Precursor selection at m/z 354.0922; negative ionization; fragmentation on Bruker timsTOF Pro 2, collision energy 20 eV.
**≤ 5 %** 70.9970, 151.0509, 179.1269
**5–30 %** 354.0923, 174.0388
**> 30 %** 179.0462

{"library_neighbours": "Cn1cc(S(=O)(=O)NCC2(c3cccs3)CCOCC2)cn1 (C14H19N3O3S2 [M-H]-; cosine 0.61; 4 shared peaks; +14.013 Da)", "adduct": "[M-H]-", "candidate_formulas": "C18H17N3O3S (+1.2 ppm), C13H20F3N3OS2 (-1.4 ppm), C20H18ClNO3 (+5.5 ppm); 94 CHNOPSFCl formulas within 10 ppm", "formula": "C18H17N3O3S", "rdbe": "12", "smiles": "n1c(-c2ccccc2)sc(C(=O)NCC(=O)NCc2ccco2)c1C", "name": "N-[(furan-2-yl)methyl]-2-[(4-methyl-2-phenyl-1,3-thiazol-5-yl)formamido]acetamide"}
